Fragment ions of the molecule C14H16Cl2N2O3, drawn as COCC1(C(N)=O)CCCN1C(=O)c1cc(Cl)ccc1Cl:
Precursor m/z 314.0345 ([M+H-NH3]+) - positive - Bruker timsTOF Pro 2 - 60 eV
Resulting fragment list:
98.0974:42 121.0630:41 134.0710:38 144.9602:100
